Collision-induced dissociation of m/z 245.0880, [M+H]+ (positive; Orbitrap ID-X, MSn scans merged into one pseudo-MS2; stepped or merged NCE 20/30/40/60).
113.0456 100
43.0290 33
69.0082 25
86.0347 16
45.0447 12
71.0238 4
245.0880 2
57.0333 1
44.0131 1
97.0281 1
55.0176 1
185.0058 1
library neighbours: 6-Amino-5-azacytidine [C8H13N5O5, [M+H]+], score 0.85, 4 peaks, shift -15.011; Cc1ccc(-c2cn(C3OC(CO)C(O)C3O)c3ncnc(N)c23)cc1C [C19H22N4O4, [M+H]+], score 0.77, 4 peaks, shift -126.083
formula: C8H12N4O5
fragments: 113.0456 C3H5N4O+
neutral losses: C5H8O4 (an anhydropentose) to 113.0456
np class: Carbohydrates; Nucleosides
smiles: n1(C2OC(CO)C(O)C2O)cnc(N)nc1=O
name: 5-azacytidine
reported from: Streptomyces sparsogenes
